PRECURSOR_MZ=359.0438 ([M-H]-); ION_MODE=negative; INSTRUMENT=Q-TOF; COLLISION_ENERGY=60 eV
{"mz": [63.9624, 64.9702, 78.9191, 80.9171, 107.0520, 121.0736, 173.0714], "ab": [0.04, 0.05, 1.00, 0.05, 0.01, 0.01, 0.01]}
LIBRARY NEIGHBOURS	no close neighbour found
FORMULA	C14H21BrN2O2S
FRAGMENTS	78.9191 Br-, 64.9702 HO2S-, 63.9624 O2S-
RDBE	5
SMILES	Cc1c(Br)cccc1S(=O)(=O)NCCC1CCCNC1
